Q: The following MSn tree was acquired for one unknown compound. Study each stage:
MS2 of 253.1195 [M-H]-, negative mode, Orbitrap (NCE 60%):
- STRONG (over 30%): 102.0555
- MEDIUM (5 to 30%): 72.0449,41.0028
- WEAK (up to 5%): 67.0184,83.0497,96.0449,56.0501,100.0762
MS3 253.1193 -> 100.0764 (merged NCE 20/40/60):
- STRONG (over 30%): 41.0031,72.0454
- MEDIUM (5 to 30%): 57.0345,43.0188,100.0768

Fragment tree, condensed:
C12H17N2O4- -(C7H7NO3)-> C5H10NO-
1. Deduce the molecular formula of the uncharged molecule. C12H18N2O4
2. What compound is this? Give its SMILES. Cc1noc(C)c1CCC(=O)N(C)C(C)C(=O)O
